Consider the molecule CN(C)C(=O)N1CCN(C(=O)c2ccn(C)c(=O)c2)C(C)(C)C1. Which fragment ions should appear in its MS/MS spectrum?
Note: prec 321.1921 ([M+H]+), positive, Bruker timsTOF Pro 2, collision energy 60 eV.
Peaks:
peaks <- data.frame(mz_values = c(72.045, 78.034, 80.050, 93.070, 94.065, 98.097, 106.066, 108.045, 110.060, 118.066, 134.098, 135.056, 136.040, 137.072, 151.087, 162.092, 169.134, 179.082, 202.098, 216.113),
  intensity_values = c(69, 34, 100, 6, 3, 5, 4, 34, 5, 3, 3, 3, 30, 4, 5, 5, 4, 7, 4, 5))
